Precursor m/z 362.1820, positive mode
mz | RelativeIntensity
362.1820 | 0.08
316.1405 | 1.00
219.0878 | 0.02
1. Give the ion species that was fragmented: [M+H]+
2. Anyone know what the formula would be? C17H23N5O4
3. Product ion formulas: 316.1405 C15H18N5O3+
4. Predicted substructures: amide, carbamate, pyridine, piperidine, pyrazole
5. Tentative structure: CCOC(=O)NC1CCN(C(=O)c2cc(C)nc3c2c(=O)[nH]n3C)CC1
6. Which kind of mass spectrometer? Orbitrap ID-X
7. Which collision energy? 20% (normalized)
